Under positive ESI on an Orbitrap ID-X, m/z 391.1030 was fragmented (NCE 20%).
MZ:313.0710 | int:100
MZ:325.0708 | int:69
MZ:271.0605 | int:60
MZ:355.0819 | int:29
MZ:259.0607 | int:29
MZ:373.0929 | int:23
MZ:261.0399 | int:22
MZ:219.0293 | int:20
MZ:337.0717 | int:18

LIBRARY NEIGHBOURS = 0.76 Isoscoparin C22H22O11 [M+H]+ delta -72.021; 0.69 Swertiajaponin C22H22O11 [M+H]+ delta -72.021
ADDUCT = [M+H-H2O]+
NEUTRAL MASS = 408.1056
CANDIDATE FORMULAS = C12H26ClN2O9P (-0.4 ppm), C19H20O10 (+1.6 ppm), C11H18FN8O6P (-2.0 ppm), C13H21F5N4OS2 (-3.4 ppm); 109 CHNOPSFCl formulas within 5 ppm
FORMULA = C19H20O10
FRAGMENTS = 373.0929 C19H17O8+; 355.0819 C19H15O7+; 325.0708 C18H13O6+; 313.0710 C17H13O6+; 271.0605 C15H11O5+; 261.0399 C13H9O6+; 259.0607 C14H11O5+; 219.0293 C11H7O5+
NP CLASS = Polyketides; Phloroglucinols; Acyl phloroglucinols
SMILES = O=C(c1ccc(O)cc1)c1c(O)cc(O)c(C2OC(CO)C(O)C(O)C2O)c1O
NAME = Iriflophenone 3-C-glucoside
REPORTED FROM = Aquilaria sinensis
